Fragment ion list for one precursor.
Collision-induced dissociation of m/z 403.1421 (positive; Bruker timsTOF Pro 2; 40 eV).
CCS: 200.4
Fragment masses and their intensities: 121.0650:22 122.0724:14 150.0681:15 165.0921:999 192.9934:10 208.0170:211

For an [M+H]+ ion, the uncharged species has mass 403.1421 - 1.0073 = 402.1348 Da.
Of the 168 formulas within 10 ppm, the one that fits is C21H23ClN2O4 (+0.5 ppm, RDBE 11).
Top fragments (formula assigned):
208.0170 C10H7ClNO2+, loss of C11H17NO2
165.0921 C10H13O2+, loss of C11H11ClN2O2
Compound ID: 6-chloro-N-[(4,5-dimethoxy-2-methylphenyl)methyl]-5-methoxy-N-methyl-1H-indole-3-carboxamide; molecular formula C21H23ClN2O4; SMILES N(C)(Cc1cc(OC)c(OC)cc1C)C(=O)c1c[nH]c2cc(Cl)c(OC)cc12
